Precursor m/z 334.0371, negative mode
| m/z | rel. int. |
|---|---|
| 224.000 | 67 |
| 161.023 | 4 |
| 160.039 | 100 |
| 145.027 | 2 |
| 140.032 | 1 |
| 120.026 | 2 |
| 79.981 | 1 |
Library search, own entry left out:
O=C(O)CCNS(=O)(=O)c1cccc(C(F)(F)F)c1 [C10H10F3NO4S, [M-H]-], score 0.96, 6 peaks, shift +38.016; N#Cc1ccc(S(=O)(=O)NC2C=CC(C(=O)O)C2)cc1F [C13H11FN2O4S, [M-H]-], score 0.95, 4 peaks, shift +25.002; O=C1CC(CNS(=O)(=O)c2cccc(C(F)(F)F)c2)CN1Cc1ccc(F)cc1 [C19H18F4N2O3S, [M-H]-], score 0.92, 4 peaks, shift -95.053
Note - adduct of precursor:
[M-H]-
Predicted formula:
C13H12F3NO4S
Double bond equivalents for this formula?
7
Translate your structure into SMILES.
O=C(O)C1C=CC(NS(=O)(=O)c2cccc(C(F)(F)F)c2)C1
Structure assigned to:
4-[3-(trifluoromethyl)benzenesulfonamido]cyclopent-2-ene-1-carboxylic acid
Which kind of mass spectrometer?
Bruker timsTOF Pro 2
CE:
40 eV
Collision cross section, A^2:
168.4
